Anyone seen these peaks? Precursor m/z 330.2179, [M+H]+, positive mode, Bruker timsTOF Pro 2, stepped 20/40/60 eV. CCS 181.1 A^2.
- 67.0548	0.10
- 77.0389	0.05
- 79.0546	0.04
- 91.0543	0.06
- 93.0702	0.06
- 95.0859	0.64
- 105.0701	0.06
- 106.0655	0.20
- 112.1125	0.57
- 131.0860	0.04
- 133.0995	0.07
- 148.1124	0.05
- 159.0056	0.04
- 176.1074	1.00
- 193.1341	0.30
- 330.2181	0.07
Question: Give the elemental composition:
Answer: C19H27N3O2
Question: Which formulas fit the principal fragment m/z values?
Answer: 193.1341 C11H17N2O+, 176.1074 C11H14NO+, 112.1125 C7H14N+, 106.0655 C7H8N+, 95.0859 C7H11+, 93.0702 C7H9+, 91.0543 C7H7+, 67.0548 C5H7+
Question: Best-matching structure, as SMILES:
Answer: CC(C)C(=O)Nc1cccc(CNC(=O)NCC2CC=CCC2)c1
